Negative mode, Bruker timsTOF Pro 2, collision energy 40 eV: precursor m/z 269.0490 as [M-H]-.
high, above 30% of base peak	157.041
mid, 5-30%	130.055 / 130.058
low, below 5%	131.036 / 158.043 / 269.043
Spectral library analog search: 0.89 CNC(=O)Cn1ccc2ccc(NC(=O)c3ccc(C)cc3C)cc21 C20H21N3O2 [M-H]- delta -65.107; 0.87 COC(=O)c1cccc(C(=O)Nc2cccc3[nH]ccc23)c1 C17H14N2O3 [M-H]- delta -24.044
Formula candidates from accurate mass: C15H11ClN2O (+1.1 ppm), C10H11FN4O2S (-8.9 ppm), C16H14S2 (+9.6 ppm), C8H5F3N8 (-9.8 ppm), C8H16ClN2O4P (+9.8 ppm); 34 CHNOPSFCl formulas within 10 ppm
What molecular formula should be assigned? C15H11ClN2O
Major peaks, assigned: 157.041 C9H5N2O-; 130.055 C8H6N2-
Moieties: amide; benzene ring; indole; aryl chloride
Identify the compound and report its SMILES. O=C(Nc1ccc2[nH]ccc2c1)c1cccc(Cl)c1
